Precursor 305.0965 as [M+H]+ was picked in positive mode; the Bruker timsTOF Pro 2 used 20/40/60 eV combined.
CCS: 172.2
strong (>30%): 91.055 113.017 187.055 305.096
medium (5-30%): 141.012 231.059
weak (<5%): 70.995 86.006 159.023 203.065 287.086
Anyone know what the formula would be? C15H16N2O3S
Can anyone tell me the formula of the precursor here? C15H17N2O3S+
Major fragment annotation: 231.059 C12H11N2OS+; 141.012 C5H5N2OS+; 113.017 C4H5N2S+; 91.055 C7H7+; 86.006 C3H4NS+
Which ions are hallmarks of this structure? 91.055 = benzyl/tropylium
Annotation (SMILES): CCOC(=O)Cc1csc(NC(=O)Cc2ccccc2)n1
